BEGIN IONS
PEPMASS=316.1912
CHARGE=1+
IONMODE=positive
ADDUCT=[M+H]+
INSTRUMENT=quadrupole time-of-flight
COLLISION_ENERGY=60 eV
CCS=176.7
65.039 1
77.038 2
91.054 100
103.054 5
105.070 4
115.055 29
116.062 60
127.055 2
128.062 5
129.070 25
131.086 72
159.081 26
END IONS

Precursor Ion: C19H26NO3+
Formula: C19H25NO3
Rdbe: 8
Smiles: Cc1ccc(C(=O)NC2CC(O)C23CCOCC3)c2c1CCC2
Name: N-[(1R,3R)-3-hydroxy-7-oxaspiro[3.5]nonan-1-yl]-7-methyl-2,3-dihydro-1H-indene-4-carboxamide
